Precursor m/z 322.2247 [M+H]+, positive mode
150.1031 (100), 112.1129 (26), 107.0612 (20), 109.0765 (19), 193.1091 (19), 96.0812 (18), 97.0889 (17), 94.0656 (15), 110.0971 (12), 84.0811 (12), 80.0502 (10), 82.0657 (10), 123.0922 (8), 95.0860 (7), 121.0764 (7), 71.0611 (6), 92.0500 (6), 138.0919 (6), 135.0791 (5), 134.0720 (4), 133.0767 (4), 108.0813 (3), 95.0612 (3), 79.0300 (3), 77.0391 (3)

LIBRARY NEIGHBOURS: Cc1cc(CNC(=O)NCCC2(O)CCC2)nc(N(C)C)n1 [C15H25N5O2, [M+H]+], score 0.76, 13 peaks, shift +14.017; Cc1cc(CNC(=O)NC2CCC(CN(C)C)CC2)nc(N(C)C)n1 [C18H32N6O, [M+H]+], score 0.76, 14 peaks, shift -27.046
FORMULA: C16H27N5O2
FRAGMENTS: 193.1091 C9H13N4O+; 150.1031 C8H12N3+; 112.1129 C7H14N+; 109.0765 C6H9N2+; 107.0612 C6H7N2+
NAME: N-{[2-(dimethylamino)-6-methylpyrimidin-4-yl]methyl}-2-(2-hydroxypropan-2-yl)pyrrolidine-1-carboxamide
SMILES: Cc1cc(CNC(=O)N2CCCC2C(C)(C)O)nc(N(C)C)n1
INSTRUMENT: Bruker timsTOF Pro 2
COLLISION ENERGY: 60 eV
CCS: 179.5
